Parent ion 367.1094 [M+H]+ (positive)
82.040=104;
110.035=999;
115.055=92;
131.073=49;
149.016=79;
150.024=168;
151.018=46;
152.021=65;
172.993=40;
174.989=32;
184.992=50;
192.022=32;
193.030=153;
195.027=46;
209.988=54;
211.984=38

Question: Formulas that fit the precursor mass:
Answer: C17H20Cl2N4O (+1.9 ppm), C13H23F4O3PS (-5.6 ppm), C9H16F5N6O2P (+7.8 ppm), C16H17F2N4O2P (-9.8 ppm); 137 CHNOPSFCl formulas within 10 ppm
Question: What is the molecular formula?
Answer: C17H20Cl2N4O
Question: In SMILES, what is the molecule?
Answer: CC(C)(C)n1cc(NC(=O)N2CCc3c(Cl)cc(Cl)cc3C2)cn1
Question: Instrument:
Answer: Bruker timsTOF Pro 2
Question: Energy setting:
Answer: 60 eV
Question: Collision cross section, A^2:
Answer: 197.2
